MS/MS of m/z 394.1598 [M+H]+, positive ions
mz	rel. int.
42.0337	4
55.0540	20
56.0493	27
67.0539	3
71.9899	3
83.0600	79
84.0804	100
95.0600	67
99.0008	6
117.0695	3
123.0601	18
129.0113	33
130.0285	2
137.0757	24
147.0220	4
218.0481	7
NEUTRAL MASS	393.1522
CANDIDATE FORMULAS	C19H24FN3O3S (+0.7 ppm), C12H24FN9OS2 (-1.0 ppm), C15H23N9S2 (+1.9 ppm), C30H19N (+2.0 ppm); 57 CHNOPSFCl formulas within 5 ppm
FORMULA	C19H24FN3O3S
FRAGMENTS	129.0113 C4H5N2OS+, 84.0804 C5H10N+, 83.0600 C4H7N2+
RDBE	9
SMILES	Cc1cc(CCC(=O)N2CCC(S(=O)(=O)c3nccn3C)CC2)ccc1F
INSTRUMENT	Orbitrap ID-X
COLLISION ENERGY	60% (normalized)
